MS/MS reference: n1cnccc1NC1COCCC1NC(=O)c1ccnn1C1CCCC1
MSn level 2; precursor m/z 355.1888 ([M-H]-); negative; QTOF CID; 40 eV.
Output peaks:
219.089;100, 67.031;11, 108.082;8, 94.041;8, 355.189;4, 176.083;4, 146.072;2
